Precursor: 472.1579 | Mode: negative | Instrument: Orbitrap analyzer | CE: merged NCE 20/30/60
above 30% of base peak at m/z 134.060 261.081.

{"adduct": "[M+Cl]-", "formula": "C23H27N5O2S", "fragments": "261.081 C12H13N4OS-; 134.060 C8H8NO-", "smiles": "CCc1cccc(C)c1NC(=O)CSc1nnc(CNC(=O)c2cccc(C)c2)n1C"}
